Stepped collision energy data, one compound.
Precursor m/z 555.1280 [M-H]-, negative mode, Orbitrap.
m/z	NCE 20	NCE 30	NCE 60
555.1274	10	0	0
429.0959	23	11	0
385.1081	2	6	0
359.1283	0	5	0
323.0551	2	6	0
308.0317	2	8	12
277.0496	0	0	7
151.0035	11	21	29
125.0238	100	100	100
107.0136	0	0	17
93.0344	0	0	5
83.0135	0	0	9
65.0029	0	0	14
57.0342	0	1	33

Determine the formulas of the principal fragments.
429.0959 C25H17O7-; 308.0317 C17H8O6-; 151.0035 C7H3O4-; 125.0238 C6H5O3-; 107.0136 C6H3O2-; 65.0029 C4HO-; 57.0342 C3H5O-
From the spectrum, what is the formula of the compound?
C31H24O10
Biosynthetic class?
Shikimates and Phenylpropanoids / Flavonoids
Give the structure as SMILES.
COc1ccc(C2Oc3cc(O)cc(O)c3C(=O)C2C2C(=O)c3c(O)cc(O)cc3OC2c2ccc(O)cc2)cc1
Can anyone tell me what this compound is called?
Sikokianin C
